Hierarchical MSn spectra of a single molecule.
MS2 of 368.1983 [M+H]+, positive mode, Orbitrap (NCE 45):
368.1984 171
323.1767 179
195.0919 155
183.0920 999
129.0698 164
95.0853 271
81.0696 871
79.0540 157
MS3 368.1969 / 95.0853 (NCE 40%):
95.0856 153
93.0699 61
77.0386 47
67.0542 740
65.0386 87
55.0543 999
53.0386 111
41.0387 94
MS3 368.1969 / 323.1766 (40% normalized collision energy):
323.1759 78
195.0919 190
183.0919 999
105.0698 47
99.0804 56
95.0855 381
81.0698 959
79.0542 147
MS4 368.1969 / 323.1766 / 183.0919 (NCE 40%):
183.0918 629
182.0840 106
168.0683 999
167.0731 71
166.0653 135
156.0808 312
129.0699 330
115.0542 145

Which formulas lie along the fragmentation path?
C21H26N3O3+, minus C14H15N3O3 gives C7H11+
C21H26N3O3+, minus CH3NO gives C20H23N2O2+, minus C8H12O2 gives C12H11N2+
Formula: C21H25N3O3
Can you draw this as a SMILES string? Cc1nc(C)c(-c2ccc(C3CCC(CC(=O)O)CC3)cc2)nc1C(N)=O
